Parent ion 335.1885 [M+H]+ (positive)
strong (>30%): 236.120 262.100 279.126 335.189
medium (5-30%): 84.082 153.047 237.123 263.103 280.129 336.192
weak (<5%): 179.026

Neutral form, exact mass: 334.1805
Candidate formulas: C14H24F2N4O3 (-1.3 ppm), C8H25F2N8O2P (+1.8 ppm), C17H23FN4O2 (+2.2 ppm), C15H31N2O2PS (-9.5 ppm), C19H26O5 (+9.6 ppm); 32 CHNOPSFCl formulas within 10 ppm
Neutral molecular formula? C17H23FN4O2
Write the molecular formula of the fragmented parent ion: C17H24FN4O2+
Loss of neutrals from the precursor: C4H8 (butene) to 279.126
Any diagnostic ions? 84.082 = tetrahydropyridinium (piperidine type)
Assigned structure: CC(C)(C)NC(=O)N1CCC(Nc2nc3cc(F)ccc3o2)CC1
MS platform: Bruker timsTOF Pro 2
Collision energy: 20 eV
Collision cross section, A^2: 179.3
